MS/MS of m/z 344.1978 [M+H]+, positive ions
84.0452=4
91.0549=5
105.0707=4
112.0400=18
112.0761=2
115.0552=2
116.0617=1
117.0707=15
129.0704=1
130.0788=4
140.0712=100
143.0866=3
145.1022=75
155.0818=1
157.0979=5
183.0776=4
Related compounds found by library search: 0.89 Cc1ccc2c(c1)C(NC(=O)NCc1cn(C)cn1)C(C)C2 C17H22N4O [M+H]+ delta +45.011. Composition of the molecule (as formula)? C19H25N3O3. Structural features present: imide, urea, benzene ring. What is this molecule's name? 3-[3-(2,5-dioxopyrrolidin-1-yl)propyl]-1-{6,7,8,9-tetrahydro-5H-benzo[7]annulen-5-yl}urea. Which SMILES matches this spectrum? O=C(NCCCN1C(=O)CCC1=O)NC1CCCCc2ccccc21. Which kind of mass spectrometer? Bruker timsTOF Pro 2. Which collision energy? 40 eV. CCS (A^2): 183.0.
